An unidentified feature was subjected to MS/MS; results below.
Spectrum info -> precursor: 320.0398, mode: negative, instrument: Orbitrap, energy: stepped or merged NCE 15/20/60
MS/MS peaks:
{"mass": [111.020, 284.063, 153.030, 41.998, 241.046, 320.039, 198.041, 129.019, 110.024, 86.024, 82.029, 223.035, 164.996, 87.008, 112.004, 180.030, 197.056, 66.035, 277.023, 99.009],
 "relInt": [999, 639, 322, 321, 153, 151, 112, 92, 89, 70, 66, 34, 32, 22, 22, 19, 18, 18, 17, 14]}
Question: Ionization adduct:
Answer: [M+Cl]-
Question: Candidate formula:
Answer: C9H11N5O6
Question: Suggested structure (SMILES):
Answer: [N-]=[N+]=NC1(CO)OC(n2ccc(=O)[nH]c2=O)C(O)C1O
